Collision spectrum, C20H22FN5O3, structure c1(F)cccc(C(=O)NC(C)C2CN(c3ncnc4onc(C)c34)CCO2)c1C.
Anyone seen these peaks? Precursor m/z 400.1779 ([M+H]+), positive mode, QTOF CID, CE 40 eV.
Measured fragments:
+++ [30-100%]	137.041 [C8H6FO+]
++ [5-30%]	204.077; 177.078; 109.046 [C7H6F+]
+ [0-5%]	247.119 [C12H15N4O2+]; 206.093; 188.083; 162.067; 150.068; 148.051; 136.053
CCS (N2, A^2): 194.2
